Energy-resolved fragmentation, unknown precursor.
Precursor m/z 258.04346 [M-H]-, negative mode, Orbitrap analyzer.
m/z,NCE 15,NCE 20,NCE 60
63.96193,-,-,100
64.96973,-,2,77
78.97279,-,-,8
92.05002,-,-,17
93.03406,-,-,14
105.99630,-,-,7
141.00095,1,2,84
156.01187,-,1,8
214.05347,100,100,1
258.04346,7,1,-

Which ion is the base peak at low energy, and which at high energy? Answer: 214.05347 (C9H12NO3S-) and 63.96193 (O2S-), respectively.
Fragment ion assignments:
214.05347 C9H12NO3S-; 141.00095 C6H5O2S-; 93.03406 C6H5O-; 64.96973 HO2S-; 63.96193 O2S-
Chemical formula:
C10H13NO5S
Resolved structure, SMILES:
COCCNS(=O)(=O)c1ccccc1C(=O)O
